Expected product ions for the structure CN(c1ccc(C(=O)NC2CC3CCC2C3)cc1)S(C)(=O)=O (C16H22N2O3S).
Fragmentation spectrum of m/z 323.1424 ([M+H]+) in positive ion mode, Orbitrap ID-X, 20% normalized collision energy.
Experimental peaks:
S > 30 % | 229.0645, 323.1422
M 5–30 % | 95.0854, 150.1277, 167.0814
